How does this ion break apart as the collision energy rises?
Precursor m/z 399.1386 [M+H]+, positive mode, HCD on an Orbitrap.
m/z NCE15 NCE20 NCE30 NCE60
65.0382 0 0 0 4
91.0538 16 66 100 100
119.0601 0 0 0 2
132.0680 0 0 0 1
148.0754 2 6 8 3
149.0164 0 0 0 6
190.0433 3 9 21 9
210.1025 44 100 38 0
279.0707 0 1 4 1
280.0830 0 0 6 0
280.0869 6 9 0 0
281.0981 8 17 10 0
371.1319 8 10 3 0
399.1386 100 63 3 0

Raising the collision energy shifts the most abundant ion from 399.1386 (C22H19N6S+) to 91.0538 (C7H7+).
- Assigned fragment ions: 281.0981 C16H15N3S+; 190.0433 C9H8N3S+; 91.0538 C7H7+
- Elemental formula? C22H18N6S
- Connectivity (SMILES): c1ccc(CSc2nnc(Cn3nnc4ccccc43)n2-c2ccccc2)cc1
